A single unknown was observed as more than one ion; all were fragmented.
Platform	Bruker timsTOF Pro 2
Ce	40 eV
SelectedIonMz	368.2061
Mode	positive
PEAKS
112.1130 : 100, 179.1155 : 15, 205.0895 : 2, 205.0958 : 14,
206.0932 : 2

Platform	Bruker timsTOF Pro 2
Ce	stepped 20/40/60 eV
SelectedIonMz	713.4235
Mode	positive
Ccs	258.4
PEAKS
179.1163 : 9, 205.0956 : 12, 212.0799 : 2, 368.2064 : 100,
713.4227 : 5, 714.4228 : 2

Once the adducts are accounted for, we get 345.2169 from 368.2061 as [M+Na]+; 345.2171 from 713.4235 as [2M+Na]+.
Q: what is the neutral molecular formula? C18H27N5O2
Label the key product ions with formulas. from the [2M+Na]+ precursor, 368.2064 C18H27N5NaO2+; 205.0956 C9H14N2NaO2+; 179.1163 C8H16N2NaO+
Output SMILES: CC(C)(C)n1cc(C#N)cc1NC(=O)NCCC(=O)N1CCCCC1
